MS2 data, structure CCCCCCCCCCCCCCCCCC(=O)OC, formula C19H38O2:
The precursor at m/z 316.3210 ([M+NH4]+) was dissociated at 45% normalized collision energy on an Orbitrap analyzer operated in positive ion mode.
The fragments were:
41.0385 | 0.12 [C3H5+];
42.0338 | 0.06;
43.0542 | 0.12 [C3H7+];
44.0495 | 0.17;
57.0698 | 0.75 [C4H9+];
70.0650 | 0.52;
71.0853 | 0.31 [C5H11+];
81.0699 | 0.05 [C6H9+];
85.1010 | 0.13 [C6H13+];
88.0756 | 1.00;
102.0912 | 0.26;
106.0862 | 0.93;
316.3224 | 0.23
